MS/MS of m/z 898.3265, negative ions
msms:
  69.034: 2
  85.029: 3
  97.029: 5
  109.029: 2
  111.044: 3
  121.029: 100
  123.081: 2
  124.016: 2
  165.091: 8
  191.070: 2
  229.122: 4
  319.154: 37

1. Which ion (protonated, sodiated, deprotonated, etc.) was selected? [M+HCOO]-
2. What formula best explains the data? C47H51NO14
3. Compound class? Diterpenoids
4. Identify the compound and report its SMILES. CC(=O)OC1C(=O)C2(C)C(O)CC3OCC3(OC(C)=O)C2C(OC(=O)c2ccccc2)C2(O)CC(OC(=O)C(O)C(NC(=O)c3ccccc3)c3ccccc3)C(C)=C1C2(C)C
5. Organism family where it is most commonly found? Taxaceae
6. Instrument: Orbitrap ID-X
7. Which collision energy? NCE 60%
